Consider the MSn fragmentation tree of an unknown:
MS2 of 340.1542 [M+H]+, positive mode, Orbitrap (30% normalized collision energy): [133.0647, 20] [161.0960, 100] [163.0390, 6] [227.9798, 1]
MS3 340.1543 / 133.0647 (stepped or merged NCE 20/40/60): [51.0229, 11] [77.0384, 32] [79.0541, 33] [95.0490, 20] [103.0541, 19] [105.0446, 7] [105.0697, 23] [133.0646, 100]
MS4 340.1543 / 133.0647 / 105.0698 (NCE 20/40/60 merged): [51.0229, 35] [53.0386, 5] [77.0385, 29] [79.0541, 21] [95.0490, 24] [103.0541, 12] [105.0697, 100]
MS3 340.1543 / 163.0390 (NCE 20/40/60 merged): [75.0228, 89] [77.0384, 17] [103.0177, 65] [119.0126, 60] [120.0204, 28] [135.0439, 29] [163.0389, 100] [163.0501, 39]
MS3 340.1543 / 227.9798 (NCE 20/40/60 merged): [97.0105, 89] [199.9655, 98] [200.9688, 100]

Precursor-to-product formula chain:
C20H22NO4+, minus C11H13NO3 gives C9H9O+, minus CO gives C8H9+
C20H22NO4+, minus C11H15NO gives C9H7O3+
What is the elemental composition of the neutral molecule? C20H21NO4
Which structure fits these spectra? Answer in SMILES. COC(=O)c1ccc(C(=O)NC(C)Cc2ccc3c(c2)CCO3)cc1
